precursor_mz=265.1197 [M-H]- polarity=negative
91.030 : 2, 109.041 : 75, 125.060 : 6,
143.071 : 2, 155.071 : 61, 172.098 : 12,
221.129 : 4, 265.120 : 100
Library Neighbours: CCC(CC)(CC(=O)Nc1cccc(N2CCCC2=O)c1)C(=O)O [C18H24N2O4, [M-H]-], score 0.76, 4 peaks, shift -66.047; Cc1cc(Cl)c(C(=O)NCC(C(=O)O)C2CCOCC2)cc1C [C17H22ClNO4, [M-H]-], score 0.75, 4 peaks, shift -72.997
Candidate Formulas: C13H18N2O4 (+1.2 ppm), C12H23ClO4 (-5.7 ppm), C13H21ClF2O (+7.8 ppm); 16 CHNOPSFCl formulas within 10 ppm
Formula: C13H18N2O4
Smiles: C1CC(C(CNC(=O)c2ccc[nH]2)C(=O)O)CCO1
Instrument: Bruker timsTOF Pro 2
Collision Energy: 20 eV
Ccs: 160.2
